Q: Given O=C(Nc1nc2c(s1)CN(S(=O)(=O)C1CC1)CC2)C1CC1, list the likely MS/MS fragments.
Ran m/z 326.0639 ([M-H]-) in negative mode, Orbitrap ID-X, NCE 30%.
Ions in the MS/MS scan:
193.044 (100), 125.018 (20), 44.998 (13)
